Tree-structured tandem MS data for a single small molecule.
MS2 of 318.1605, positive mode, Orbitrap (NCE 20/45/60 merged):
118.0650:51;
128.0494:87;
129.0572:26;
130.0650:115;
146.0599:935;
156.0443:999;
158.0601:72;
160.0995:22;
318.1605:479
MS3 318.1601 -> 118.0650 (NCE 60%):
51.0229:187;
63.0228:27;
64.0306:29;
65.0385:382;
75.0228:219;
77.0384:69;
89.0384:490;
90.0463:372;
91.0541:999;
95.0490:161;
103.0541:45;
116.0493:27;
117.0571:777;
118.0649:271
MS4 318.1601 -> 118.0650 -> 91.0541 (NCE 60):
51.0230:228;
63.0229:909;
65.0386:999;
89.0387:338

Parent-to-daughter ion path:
C20H20N3O+ -(C12H12N2O)-> C8H8N+ -(CHN)-> C7H7+
Question: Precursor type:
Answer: [M+H]+
Question: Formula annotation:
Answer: C20H19N3O
Question: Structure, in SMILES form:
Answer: O=C(c1cncc2ccccc12)N1CCN(c2ccccc2)CC1
